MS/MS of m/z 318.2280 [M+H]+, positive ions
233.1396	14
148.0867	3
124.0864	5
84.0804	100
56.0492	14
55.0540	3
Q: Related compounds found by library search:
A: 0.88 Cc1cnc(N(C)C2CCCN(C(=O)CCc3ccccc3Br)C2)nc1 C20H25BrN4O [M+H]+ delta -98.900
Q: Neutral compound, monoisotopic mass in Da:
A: 317.2216
Q: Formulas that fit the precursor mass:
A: C17H35NS2 (-1.2 ppm), C12H27F4N5 (+1.5 ppm), C16H31NO5 (+1.6 ppm), C17H27N5O (-2.6 ppm)
Q: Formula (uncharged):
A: C17H27N5O
Q: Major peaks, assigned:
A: 233.1396 C12H17N4O+, 148.0867 C8H10N3+, 124.0864 C6H10N3+, 84.0804 C5H10N+, 56.0492 C3H6N+
Q: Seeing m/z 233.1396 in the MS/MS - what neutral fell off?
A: C5H11N
Q: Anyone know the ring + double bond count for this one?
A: 7
Q: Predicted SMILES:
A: Cc1cnc(N(C)C2CCCN(C(=O)NC3CCCC3)C2)nc1
Q: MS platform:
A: Orbitrap ID-X
Q: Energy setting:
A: NCE 60
